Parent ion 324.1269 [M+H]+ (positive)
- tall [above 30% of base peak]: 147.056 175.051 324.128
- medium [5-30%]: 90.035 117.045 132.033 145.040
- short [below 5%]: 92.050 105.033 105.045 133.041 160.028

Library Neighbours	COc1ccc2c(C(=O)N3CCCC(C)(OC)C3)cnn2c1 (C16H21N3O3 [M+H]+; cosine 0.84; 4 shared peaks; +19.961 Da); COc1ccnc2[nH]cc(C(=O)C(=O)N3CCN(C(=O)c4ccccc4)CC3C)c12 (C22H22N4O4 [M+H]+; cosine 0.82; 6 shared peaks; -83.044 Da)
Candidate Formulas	C9H21N7O2S2 (-0.6 ppm), C14H15F2N5O2 (+0.8 ppm), C11H16F3N5O3 (-2.8 ppm), C16H18FNO5 (+8.4 ppm); 45 CHNOPSFCl formulas within 10 ppm
Formula	C14H15F2N5O2
Fragments	105.033 C7H5O+; 90.035 C3H5FNO+
Diagnostic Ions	105.033 = benzoyl
Name	N-cyclopropyl-N-(2,2-difluoroethyl)-4-methoxy-3-(1H-1,2,3,4-tetrazol-1-yl)benzamide
Smiles	c1c(C(=O)N(CC(F)F)C2CC2)ccc(OC)c1-n1cnnn1
Instrument	Bruker timsTOF Pro 2
Collision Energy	stepped 20/40/60 eV
Ccs	195.8
